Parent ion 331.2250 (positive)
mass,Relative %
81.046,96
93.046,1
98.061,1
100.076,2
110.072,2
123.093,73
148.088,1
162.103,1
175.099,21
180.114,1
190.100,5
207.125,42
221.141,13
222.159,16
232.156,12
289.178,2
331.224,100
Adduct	[M+H]+
Neutral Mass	330.2168
Formula	C17H26N6O
Smiles	COC1CC(c2nc(C3CC3)n[nH]2)N(Cc2ccnn2C(C)C)C1
Instrument	Bruker timsTOF Pro 2
Collision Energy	stepped 20/40/60 eV
Ccs	179.9
